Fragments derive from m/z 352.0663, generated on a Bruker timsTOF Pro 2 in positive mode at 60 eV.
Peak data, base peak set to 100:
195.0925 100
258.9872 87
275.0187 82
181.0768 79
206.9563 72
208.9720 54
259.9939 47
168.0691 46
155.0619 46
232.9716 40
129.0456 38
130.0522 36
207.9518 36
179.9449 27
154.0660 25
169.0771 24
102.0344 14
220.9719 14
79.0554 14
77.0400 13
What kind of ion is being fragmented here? [M+H]+. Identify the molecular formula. C15H18BrN3O2. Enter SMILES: CNC(=O)CC1(O)CCCN(c2ccc(C#N)cc2Br)C1.
